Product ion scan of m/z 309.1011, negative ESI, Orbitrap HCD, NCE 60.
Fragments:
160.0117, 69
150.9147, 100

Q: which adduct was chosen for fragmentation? [M-H]-
What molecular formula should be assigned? C15H19ClN2O3
Give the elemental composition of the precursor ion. C15H18ClN2O3-
